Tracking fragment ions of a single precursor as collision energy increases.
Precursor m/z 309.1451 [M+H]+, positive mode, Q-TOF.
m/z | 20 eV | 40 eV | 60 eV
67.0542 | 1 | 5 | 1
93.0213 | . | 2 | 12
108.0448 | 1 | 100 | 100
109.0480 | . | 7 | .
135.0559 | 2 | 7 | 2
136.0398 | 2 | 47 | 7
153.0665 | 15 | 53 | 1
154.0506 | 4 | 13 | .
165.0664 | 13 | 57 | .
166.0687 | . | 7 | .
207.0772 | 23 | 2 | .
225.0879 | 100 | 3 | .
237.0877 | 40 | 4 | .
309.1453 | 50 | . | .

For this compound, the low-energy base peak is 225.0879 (C10H13N2O4+) and the high-energy base peak is 108.0448 (C6H6NO+).
formula: C15H20N2O5
name: 3-[1-(4-methoxypyridin-2-yl)-N-(oxan-4-yl)formamido]propanoic acid
smiles: COc1ccnc(C(=O)N(CCC(=O)O)C2CCOCC2)c1
